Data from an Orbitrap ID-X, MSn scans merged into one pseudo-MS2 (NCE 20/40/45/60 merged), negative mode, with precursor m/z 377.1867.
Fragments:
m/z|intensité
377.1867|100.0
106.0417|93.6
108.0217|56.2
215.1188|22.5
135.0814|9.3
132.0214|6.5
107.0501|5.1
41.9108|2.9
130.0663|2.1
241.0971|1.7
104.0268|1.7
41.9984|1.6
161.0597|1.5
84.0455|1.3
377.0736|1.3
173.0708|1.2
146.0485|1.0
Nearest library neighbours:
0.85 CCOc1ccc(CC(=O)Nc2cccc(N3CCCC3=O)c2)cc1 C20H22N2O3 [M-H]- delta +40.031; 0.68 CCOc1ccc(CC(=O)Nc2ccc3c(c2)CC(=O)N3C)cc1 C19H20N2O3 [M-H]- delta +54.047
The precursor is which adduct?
[M-H]-
What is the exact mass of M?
378.1943
Molecular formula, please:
C23H26N2O3
Which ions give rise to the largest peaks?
215.1188 C13H15N2O-, 135.0814 C9H11O-, 132.0214 C8H4O2-, 107.0501 C7H7O-, 106.0417 C7H6O-
Single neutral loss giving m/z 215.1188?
C10H10O2
Structural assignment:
CCOc1ccc(CC(=O)Nc2ccc3c(c2)CCCN3C(=O)C2CC2)cc1
